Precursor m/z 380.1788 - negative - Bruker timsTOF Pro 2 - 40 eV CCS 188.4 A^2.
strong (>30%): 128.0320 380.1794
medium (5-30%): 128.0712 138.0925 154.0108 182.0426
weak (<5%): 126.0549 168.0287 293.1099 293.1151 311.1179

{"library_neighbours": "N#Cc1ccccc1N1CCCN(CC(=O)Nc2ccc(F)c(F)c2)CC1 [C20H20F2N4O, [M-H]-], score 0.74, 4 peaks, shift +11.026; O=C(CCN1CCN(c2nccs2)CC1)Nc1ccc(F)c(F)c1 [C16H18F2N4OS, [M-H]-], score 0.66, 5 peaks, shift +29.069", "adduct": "[M-H]-", "neutral_mass": "381.1864", "formula": "C19H25F2N3O3", "smiles": "O=C(CCN1CCCC(C(=O)N2CCOCC2)C1)Nc1ccc(F)c(F)c1"}
